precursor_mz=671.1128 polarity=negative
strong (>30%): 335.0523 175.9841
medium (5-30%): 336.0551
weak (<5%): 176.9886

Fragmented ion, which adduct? [2M-H]-. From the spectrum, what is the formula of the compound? C15H16N2O3S2. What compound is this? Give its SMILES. CNS(=O)(=O)c1csc(C(=O)NC2(c3ccccc3)CC2)c1. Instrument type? Bruker timsTOF Pro 2. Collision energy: 20/40/60 eV combined. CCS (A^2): 242.3.
